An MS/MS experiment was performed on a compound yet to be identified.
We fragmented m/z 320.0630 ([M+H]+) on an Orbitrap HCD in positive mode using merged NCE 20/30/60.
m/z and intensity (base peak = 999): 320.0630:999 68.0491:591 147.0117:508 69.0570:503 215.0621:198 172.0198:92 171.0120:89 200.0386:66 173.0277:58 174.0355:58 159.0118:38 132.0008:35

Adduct [M+H]+ -> M = 320.0630 - 1.0073 = 319.0557 Da
Mass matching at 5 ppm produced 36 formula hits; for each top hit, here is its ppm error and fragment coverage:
C18H7F2N3O 0.0 ppm, 100%
C12H15ClFN3O2S -0.1 ppm, 100%
C10H9ClF3N7 -0.9 ppm, 100%
C15H8F3N3O2 -3.6 ppm, 100%
On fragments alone C12H15ClFN3O2S and C18H7F2N3O are a draw. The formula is C12H15ClFN3O2S (-0.1 ppm, RDBE 6).
Fragment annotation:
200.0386 C8H8ClFN3+, loss of C4H8O2S
173.0277 C7H7ClFN2+, loss of C5H9NO2S
171.0120 C7H5ClFN2+, loss of C5H11NO2S
159.0118 C6H5ClFN2+, loss of C6H11NO2S
147.0117 C5H5ClFN2+, loss of C7H11NO2S
132.0008 C5H4ClFN+, loss of C7H12N2O2S
69.0570 C4H7N+, loss of C8H9ClFN2O2S
68.0491 C4H6N+, loss of C8H10ClFN2O2S
Everything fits O=S(=O)(C1CC1)N1CCN(c2ncc(Cl)cc2F)CC1, a C12H15ClFN3O2S molecule.
